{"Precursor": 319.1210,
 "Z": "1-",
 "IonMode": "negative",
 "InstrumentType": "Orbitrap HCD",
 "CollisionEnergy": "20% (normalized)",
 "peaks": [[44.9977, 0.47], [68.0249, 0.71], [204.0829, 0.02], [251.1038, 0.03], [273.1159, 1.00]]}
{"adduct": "[M+HCOO]-", "neutral_mass": "274.1230", "candidate_formulas": "C14H15FN4O (-0.7 ppm), C14H23FS2 (+1.0 ppm), C13H19FO5 (+4.2 ppm); 12 CHNOPSFCl formulas within 5 ppm", "formula": "C14H15FN4O", "fragments": "273.1159 C14H14FN4O-; 68.0249 C2H2N3-", "neutral_losses": "CH2O2 (formic acid from the adduct) to 273.1159", "groups": "amide; benzene ring; aryl fluoride", "smiles": "Cc1cc(C(=O)NC2CC(n3cncn3)C2)ccc1F"}
